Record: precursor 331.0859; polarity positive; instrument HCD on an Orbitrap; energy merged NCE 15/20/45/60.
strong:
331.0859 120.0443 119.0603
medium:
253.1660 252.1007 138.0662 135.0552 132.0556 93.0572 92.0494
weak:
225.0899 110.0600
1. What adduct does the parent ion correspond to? [M+H]+
2. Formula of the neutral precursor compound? C15H14N4O3S
3. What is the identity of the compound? N-(4-{3-[(pyridin-3-yl)methyl]-1,2,4-oxadiazol-5-yl}phenyl)methanesulfonamide
4. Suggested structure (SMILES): c1ncccc1Cc1noc(-c2ccc(NS(C)(=O)=O)cc2)n1
